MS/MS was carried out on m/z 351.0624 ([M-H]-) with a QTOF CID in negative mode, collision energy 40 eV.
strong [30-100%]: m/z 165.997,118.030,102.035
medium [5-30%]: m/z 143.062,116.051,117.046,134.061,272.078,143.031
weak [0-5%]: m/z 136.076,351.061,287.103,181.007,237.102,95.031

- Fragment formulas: 165.997 C7H4NO2S-, 143.031 C7H5F2O-, 134.061 C8H8NO-, 116.051 C8H6N-, 102.035 C7H4N-
- Determine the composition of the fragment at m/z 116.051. C8H6N-
- Molecular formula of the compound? C16H14F2N2O3S
- RDBE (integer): 10
- What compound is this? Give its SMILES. S(=O)(=O)(NC(C)c1cccc(OC(F)F)c1)c1ccc(C#N)cc1
